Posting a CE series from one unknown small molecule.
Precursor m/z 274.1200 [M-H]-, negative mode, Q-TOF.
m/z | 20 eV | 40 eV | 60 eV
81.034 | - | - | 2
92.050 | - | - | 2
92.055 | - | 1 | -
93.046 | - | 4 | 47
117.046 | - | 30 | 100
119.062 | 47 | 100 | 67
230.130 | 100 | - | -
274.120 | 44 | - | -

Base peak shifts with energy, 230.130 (C13H16N3O-) first, then 117.046 (C7H5N2-) at the top of the ramp.
{"fragments": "230.130 C13H16N3O-; 119.062 C7H7N2-; 117.046 C7H5N2-; 93.046 C5H5N2-", "formula": "C14H17N3O3", "smiles": "O=C(O)C1CCCN(C(=O)c2cncnc2C2CC2)C1"}
